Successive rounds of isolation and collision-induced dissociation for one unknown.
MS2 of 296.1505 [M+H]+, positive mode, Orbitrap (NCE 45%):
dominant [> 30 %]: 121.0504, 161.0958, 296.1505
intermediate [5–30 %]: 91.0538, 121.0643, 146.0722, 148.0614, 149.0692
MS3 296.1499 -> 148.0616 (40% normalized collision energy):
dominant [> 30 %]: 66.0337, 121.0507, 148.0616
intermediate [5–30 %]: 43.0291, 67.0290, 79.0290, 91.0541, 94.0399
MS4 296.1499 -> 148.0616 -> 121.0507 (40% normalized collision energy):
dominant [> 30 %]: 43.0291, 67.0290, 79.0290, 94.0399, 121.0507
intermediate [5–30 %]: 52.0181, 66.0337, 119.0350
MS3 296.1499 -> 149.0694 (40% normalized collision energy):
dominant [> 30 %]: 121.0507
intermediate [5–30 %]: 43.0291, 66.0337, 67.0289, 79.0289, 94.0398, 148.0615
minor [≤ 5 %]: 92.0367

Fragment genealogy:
C16H18N5O+ -(C10H12O)-> C6H6N5+ -(CHN)-> C5H5N4+
C16H18N5O+ -(C10H11O)-> C6H7N5+
Candidate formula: C16H17N5O
Structure, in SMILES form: COc1ccc(C2CCCN2c2ccc3nncn3n2)cc1
Compound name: 2-(4-methoxyphenyl)-1-{[1,2,4]triazolo[4,3-b]pyridazin-6-yl}pyrrolidine
